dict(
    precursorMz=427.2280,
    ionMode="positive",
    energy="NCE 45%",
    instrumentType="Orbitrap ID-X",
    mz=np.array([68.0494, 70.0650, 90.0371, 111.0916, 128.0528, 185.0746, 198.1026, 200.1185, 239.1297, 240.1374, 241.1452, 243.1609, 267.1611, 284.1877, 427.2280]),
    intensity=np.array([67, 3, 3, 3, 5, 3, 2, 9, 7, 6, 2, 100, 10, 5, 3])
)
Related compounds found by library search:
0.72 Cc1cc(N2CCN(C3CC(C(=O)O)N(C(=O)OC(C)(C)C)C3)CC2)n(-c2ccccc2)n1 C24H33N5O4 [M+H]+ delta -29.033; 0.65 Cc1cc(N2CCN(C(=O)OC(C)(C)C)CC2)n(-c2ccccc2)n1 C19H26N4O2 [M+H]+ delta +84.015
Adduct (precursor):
[M+H]+
Possible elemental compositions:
C18H32F6O4 (+0.6 ppm), C22H30N6OS (+1.3 ppm), C20H32FN4O3P (+2.6 ppm), C21H31F5O3 (+3.3 ppm); 51 CHNOPSFCl formulas within 5 ppm
State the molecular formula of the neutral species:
C22H30N6OS
Neutral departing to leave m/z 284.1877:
C6H9NOS
Identify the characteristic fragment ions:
70.0650 = pyrrolinium (proline/pyrrolidine immonium)
Class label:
Organic acids and derivatives > Carboxylic acids and derivatives > Amino acids, peptides, and analogues
Compound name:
Teneligliptin
Propose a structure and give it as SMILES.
Cc1cc(N2CCN(C3CNC(C(=O)N4CCSC4)C3)CC2)n(-c2ccccc2)n1
